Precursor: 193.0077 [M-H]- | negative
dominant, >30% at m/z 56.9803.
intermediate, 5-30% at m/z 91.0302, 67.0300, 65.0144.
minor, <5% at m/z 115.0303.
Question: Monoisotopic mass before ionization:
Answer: 194.0150
Question: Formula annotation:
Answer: C8H6N2O2S
Question: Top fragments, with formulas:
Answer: 67.0300 C3H3N2-, 65.0144 C3HN2-
Question: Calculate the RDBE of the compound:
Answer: 7
Question: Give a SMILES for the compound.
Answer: O=C(O)c1ccc(-c2ccn[nH]2)s1
Question: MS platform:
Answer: Orbitrap ID-X
Question: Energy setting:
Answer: 60% (normalized)
